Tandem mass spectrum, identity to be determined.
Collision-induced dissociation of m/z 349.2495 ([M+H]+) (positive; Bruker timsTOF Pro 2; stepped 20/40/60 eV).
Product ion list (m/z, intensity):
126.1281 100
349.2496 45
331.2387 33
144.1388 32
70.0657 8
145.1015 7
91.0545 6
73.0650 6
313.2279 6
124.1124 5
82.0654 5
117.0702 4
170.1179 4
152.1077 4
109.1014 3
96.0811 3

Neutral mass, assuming [M+H]+: 349.2495 - 1.0073 = 348.2422 Da.
Mass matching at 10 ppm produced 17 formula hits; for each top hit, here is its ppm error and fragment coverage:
C20H32N2O3 +2.7 ppm, 98%
C15H33ClN6O +5.1 ppm, 86%
C14H33N6O2P +5.6 ppm, 77%
C15H30F2N6O -7.7 ppm, 76%
Most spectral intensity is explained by C20H32N2O3; it sits at +2.7 ppm with RDBE 6.
Explained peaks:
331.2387 C20H31N2O2+, loss of water (H2O)
145.1015 C11H13+, loss of C9H20N2O3
144.1388 C8H18NO+, loss of C12H15NO2
126.1281 C8H16N+, loss of C12H17NO3
91.0545 C7H7+, loss of C13H26N2O3; benzyl/tropylium
73.0650 C4H9O+, loss of C16H24N2O2
70.0657 C4H8N+, loss of C16H25NO3
The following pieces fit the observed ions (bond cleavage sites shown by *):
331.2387 *C(C)CC(CNC(=O)N1CC(C)(C)OC(C)(C)C1)c1ccccc1
145.1015 *CC(CC(*)C)c1ccccc1
144.1388 *N1CC(C)(C)OC(C)(C)C1
91.0545 *C(*)c1ccccc1
What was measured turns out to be CC(O)CC(CNC(=O)N1CC(C)(C)OC(C)(C)C1)c1ccccc1, i.e. C20H32N2O3.
